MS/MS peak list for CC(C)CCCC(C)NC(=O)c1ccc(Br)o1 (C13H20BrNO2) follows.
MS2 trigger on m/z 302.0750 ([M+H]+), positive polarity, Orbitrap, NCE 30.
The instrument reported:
> (189.9498,1.00) C5H5BrNO2+
> (172.9232,0.38) C5H2BrO2+
> (71.0852,0.09) C5H11+
> (57.0696,0.09) C4H9+
> (302.0761,0.08) C13H21BrNO2+
> (146.9438,0.02) C4H4BrO+
